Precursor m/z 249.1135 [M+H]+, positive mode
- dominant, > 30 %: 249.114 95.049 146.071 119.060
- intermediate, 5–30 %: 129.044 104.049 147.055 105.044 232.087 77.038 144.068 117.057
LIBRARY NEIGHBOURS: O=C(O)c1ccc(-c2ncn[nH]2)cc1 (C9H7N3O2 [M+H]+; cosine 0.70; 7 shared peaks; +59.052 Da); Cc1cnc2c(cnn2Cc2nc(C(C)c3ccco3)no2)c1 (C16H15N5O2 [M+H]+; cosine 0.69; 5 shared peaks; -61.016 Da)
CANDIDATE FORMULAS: C15H12N4 (+0.1 ppm), C11H17FO5 (+0.9 ppm), C7H16N6O2S (+2.7 ppm), C12H13FN4O (-4.5 ppm); 6 CHNOPSFCl formulas within 5 ppm
FORMULA: C15H12N4
PRECURSOR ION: C15H13N4+
FRAGMENTS: 232.087 C15H10N3+; 144.068 C9H8N2+; 129.044 C8H5N2+; 105.044 C6H5N2+; 77.038 C6H5+
GROUPS: benzene ring
SMILES: Cc1nc2ccccc2nc1N=Nc1ccccc1
INSTRUMENT: Orbitrap ID-X
COLLISION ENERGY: merged NCE 20/45/60
